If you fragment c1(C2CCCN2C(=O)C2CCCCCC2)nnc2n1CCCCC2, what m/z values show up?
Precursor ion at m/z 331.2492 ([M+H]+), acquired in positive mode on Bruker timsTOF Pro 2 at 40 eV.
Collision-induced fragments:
70.066 (6), 96.056 (3), 97.102 (6), 138.103 (100), 190.134 (4), 207.161 (6), 262.193 (3), 331.251 (31)
CCS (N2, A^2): 184.7
